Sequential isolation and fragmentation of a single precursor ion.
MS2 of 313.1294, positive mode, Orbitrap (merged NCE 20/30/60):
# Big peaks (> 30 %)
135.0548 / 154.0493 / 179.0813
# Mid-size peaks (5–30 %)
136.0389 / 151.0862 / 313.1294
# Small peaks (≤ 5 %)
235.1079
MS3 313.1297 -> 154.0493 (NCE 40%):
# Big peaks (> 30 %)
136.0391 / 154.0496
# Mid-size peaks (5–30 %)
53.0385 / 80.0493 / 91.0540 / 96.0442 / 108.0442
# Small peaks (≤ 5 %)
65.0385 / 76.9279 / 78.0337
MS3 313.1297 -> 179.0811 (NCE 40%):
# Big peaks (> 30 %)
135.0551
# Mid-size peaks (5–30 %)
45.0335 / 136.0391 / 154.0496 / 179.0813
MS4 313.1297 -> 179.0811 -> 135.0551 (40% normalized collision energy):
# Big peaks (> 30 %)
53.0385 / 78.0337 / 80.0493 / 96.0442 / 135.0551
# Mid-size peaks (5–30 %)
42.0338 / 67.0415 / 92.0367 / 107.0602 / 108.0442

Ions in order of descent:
C16H17N4O3+ -(C7H6N2O)-> C9H11N2O2+ -(C2H4O)-> C7H7N2O+
{"adduct": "[M+H]+", "formula": "C16H16N4O3", "smiles": "Cn1cccc(C(=O)NCCn2cc(-c3ccco3)cn2)c1=O"}
